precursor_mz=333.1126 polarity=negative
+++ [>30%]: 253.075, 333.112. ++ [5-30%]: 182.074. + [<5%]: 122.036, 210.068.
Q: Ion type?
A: [M-H]-
Q: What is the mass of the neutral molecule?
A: 334.1197
Q: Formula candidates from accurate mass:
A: C16H19ClN4O2 (+0.7 ppm), C9H19ClN10S (-1.4 ppm), C14H20F6S (+2.7 ppm), C12H15ClN10 (+8.7 ppm); 75 CHNOPSFCl formulas within 10 ppm
Q: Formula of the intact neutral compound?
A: C16H19ClN4O2
Q: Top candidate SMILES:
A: n1[nH]ccc1CNC(=O)C(=O)Nc1c(CC)ccc(Cl)c1CC
Q: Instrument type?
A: Bruker timsTOF Pro 2
Q: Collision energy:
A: 20 eV
Q: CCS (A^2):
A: 179.9
